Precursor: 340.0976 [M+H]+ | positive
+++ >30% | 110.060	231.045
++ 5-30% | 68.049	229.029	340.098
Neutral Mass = 339.0905
Formula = C16H19Cl2N3O
Smiles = Cc1noc(C)c1CN1CCN(c2cccc(Cl)c2Cl)CC1
Instrument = Orbitrap ID-X
Collision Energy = NCE 20%
